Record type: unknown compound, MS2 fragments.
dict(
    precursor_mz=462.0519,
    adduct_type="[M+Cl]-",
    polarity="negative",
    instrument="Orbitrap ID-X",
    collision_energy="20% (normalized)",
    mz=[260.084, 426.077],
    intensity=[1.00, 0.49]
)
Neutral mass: 427.0824
Parent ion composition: C21H18ClFN3O2S2-
Formula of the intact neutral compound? C21H18FN3O2S2
What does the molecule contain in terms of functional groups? amide, alcohol, benzene ring, thiophene, pyrazole, aryl fluoride
Which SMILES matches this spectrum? Cn1nc(-c2ccc(F)cc2)cc1C(=O)NCC(O)c1ccc(-c2cccs2)s1
